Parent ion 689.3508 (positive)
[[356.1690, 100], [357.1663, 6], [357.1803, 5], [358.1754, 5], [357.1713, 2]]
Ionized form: [2M+Na]+
State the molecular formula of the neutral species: C16H23N5O3
Can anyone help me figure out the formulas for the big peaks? 356.1690 C16H23N5NaO3+
Which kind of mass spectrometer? Bruker timsTOF Pro 2
Which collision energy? 20 eV
Collision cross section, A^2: 261.4
